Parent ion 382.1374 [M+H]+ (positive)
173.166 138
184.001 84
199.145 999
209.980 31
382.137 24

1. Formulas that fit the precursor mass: C11H26F2N3O5PS (+0.6 ppm), C16H23N5O2S2 (+2.1 ppm), C11H25ClFN3O8 (-3.4 ppm), C14H22F3N5S2 (+8.5 ppm); 115 CHNOPSFCl formulas within 10 ppm
2. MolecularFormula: C16H23N5O2S2
3. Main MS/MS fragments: 209.980 C7H4N3OS2+, 199.145 C10H19N2O2+, 184.001 C6H6N3S2+, 173.166 C9H21N2O+
4. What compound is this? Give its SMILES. C1C(CNC(=O)Nc2nnc(-c3ccsc3)s2)OCCN1CC(C)C
5. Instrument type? Bruker timsTOF Pro 2
6. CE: 20 eV
7. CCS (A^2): 198.3
